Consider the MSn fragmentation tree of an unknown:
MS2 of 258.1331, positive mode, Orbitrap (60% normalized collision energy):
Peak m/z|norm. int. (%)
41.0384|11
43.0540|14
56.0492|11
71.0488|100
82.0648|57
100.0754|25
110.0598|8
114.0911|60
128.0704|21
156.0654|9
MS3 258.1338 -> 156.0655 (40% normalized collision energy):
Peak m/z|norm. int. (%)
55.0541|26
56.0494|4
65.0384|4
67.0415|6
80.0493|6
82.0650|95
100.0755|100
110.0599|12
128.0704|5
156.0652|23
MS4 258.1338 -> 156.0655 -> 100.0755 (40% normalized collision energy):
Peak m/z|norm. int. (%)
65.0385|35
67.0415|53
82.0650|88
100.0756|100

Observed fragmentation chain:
C12H20NO5+ -(C5H10O2)-> C7H10NO3+ -(C2O2)-> C5H10NO+
- Ion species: [M+H]+
- Formula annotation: C12H19NO5
- Which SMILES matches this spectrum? COCC1(C(=O)O)CCCN1C(=O)C1CCCO1
